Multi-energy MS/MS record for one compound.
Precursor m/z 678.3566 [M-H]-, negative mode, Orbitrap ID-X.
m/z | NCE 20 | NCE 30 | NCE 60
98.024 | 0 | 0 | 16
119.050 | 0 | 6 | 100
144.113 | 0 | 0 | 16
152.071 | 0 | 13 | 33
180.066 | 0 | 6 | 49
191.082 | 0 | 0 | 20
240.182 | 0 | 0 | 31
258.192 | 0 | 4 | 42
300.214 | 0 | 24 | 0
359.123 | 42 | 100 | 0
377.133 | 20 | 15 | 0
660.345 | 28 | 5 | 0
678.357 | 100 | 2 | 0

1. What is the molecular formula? C30H49N9O9
2. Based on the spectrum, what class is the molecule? Carboxylic acids and derivatives / Amino acids, peptides, and analogues
3. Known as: Thymopentin
4. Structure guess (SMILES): CC(C)C(NC(=O)C(CC(=O)O)NC(=O)C(CCCCN)NC(=O)C(N)CCCN=C(N)N)C(=O)NC(Cc1ccc(O)cc1)C(=O)O
